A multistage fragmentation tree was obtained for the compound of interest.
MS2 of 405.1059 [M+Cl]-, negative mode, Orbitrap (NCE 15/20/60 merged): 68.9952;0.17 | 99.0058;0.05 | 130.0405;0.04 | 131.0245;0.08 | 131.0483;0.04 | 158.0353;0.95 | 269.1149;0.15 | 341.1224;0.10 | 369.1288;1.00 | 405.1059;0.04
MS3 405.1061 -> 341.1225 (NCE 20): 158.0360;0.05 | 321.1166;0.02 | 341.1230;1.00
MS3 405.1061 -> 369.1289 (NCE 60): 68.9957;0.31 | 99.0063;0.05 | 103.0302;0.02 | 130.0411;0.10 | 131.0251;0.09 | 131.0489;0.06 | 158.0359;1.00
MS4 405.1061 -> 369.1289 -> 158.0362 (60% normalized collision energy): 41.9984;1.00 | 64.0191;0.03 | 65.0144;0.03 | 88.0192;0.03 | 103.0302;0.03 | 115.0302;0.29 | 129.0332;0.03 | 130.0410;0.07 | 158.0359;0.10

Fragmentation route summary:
C15H17ClF3N6O2- -(ClH)-> C15H16F3N6O2-
Formula: C15H17F3N6O2
Smiles: c1nnnn1-c1ccc(NC(=O)N2CCCC(OCC(F)(F)F)C2)cc1
Name: N-[4-(1H-1,2,3,4-tetrazol-1-yl)phenyl]-3-(2,2,2-trifluoroethoxy)piperidine-1-carboxamide
